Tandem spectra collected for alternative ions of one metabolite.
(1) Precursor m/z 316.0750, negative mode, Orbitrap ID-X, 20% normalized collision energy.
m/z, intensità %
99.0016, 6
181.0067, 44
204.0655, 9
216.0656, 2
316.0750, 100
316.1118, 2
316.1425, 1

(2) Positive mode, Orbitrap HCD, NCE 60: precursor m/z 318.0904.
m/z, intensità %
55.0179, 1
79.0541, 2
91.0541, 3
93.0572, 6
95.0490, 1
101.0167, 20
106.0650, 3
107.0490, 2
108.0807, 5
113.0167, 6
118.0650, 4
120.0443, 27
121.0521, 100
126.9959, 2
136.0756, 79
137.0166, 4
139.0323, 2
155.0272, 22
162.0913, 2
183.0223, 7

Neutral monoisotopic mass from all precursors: 317.0823 from 316.0750 as [M-H]-, 317.0831 from 318.0904 as [M+H]+.
Question: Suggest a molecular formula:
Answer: C15H15N3O3S
Question: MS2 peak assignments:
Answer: from the [M-H]- precursor, 204.0655 C11H10NO3-, 181.0067 C7H5N2O2S-, 99.0016 C3H3N2S-
Question: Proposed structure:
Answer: COc1ccccc1N1CC(C(=O)Nc2nccs2)CC1=O
